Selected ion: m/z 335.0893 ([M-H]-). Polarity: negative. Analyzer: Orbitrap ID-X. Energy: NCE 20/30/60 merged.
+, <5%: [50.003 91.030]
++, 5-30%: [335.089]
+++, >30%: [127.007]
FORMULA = C13H16ClF3N4O
SMILES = O=C(NCC1CCN(CC(F)(F)F)C1)Nc1cncc(Cl)c1
